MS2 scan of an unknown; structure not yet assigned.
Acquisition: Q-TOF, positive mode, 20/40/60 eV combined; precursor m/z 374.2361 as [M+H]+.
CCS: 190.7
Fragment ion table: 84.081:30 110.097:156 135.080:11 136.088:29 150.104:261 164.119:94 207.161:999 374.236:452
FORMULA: C20H28FN5O
SMILES: CCc1nc(C2CCN(C(C)C(=O)N(C)Cc3cccc(F)c3)CC2)n[nH]1
NAME: 2-[4-(5-ethyl-1H-1,2,4-triazol-3-yl)piperidin-1-yl]-N-[(3-fluorophenyl)methyl]-N-methylpropanamide
